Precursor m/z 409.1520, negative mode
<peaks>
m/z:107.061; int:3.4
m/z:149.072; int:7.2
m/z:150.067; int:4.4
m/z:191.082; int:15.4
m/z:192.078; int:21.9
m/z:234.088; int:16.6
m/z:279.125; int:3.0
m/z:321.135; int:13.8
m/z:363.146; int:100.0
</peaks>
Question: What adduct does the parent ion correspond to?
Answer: [M+HCOO]-
Question: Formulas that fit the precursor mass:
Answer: C20H20N4O3 (+0.7 ppm), C17H29FO3S2 (-1.1 ppm), C13H28F3N2O2PS (-6.4 ppm), C12H21FN6O6 (+8.6 ppm); 81 CHNOPSFCl formulas within 10 ppm
Question: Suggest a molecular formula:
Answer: C20H20N4O3
Question: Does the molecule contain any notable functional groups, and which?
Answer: amide, benzene ring, indole
Question: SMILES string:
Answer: c1cccc2[nH]c(CNC(=O)c3cc(NC(C)=O)cc(NC(C)=O)c3)cc12
Question: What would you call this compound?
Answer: 3,5-diacetamido-N-[(1H-indol-2-yl)methyl]benzamide
Question: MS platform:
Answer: Bruker timsTOF Pro 2
Question: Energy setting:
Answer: 20/40/60 eV combined
Question: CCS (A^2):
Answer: 202.7
